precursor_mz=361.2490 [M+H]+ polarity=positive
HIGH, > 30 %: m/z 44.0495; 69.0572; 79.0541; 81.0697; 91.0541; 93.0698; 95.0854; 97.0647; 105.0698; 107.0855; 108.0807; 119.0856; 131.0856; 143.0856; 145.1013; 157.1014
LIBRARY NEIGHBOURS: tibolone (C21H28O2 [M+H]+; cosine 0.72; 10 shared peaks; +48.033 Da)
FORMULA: C21H32N2O3
FRAGMENTS: 145.1013 C11H13+; 119.0856 C9H11+; 108.0807 C7H10N+; 107.0855 C8H11+; 105.0698 C8H9+; 93.0698 C7H9+; 69.0572 C4H7N+; 44.0495 C2H6N+
CLASS: Steroids and steroid derivatives / Androstane steroids
NAME: Istaroxime
SMILES: CC12CCC3C(CC(=O)C4CC(=NOCCN)CCC43C)C1CCC2=O
INSTRUMENT: Orbitrap ID-X
COLLISION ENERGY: NCE 60%
